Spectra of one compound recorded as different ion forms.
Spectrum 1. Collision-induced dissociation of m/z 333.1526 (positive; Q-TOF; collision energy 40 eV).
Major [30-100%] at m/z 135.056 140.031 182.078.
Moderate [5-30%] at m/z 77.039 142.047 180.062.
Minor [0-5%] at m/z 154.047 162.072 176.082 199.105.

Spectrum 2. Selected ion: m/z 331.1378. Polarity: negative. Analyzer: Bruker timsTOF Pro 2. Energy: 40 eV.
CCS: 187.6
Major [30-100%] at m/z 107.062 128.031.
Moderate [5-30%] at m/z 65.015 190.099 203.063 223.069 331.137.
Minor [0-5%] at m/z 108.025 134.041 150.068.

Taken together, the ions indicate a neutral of 332.1453 from 333.1526 as [M+H]+; 332.1451 from 331.1378 as [M-H]-.
1. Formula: C17H18F2N4O
2. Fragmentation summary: from the [M+H]+ precursor, 182.078 C10H10F2N+, 180.062 C10H8F2N+, 142.047 C7H6F2N+, 140.031 C7H4F2N+, 135.056 C7H7N2O+
3. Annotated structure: O=C(NC1CCN(c2ccc(F)cc2F)C1)c1cc(C2CC2)[nH]n1
